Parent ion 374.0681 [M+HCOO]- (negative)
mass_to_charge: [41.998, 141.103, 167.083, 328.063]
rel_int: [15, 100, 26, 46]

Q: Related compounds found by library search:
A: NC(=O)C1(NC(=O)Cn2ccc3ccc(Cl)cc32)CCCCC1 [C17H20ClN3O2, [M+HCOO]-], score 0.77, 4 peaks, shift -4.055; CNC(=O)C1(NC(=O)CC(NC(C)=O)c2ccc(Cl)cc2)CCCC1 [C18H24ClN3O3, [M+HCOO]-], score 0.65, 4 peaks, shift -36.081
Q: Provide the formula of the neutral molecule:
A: C14H17Cl2N3O2
Q: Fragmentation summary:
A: 328.063 C14H16Cl2N3O2-, 167.083 C8H11N2O2-, 141.103 C7H13N2O-, 41.998 CNO-
Q: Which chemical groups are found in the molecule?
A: amide; urea; benzene ring; aryl chloride
Q: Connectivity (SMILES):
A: O=C(NNC(=O)C1CCCCC1)Nc1ccc(Cl)c(Cl)c1
Q: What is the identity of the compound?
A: 2-(cyclohexylcarbonyl)-N-(3,4-dichlorophenyl)hydrazinecarboxamide
Q: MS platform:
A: Orbitrap ID-X, MSn scans merged into one pseudo-MS2
Q: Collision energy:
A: stepped or merged NCE 15/20/40/60
